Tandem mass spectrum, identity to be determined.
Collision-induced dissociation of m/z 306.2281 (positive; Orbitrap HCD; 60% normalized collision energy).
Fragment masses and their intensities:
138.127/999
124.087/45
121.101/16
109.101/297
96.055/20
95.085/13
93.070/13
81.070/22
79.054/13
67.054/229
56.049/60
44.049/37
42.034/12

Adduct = [M+H]+
Formula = C16H27N5O
Smiles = C1CNC(C(=O)NCc2nn(CC)nc2C)C2CCCCC12
